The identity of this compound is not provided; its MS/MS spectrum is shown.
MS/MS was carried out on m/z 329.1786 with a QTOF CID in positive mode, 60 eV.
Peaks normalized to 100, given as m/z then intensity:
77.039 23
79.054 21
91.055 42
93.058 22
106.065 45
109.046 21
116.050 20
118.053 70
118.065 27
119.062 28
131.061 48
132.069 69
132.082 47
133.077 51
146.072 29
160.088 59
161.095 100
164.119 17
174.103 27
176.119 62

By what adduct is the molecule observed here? [M+H]+
Best-fit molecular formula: C18H21FN4O
DBE: 10
Structural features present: amide; aniline nitrogen; benzene ring; pyrrolidine; aryl fluoride
Structure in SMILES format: CN(C)c1ccc(C2CCCN2C(=O)Cc2ccccc2F)nn1
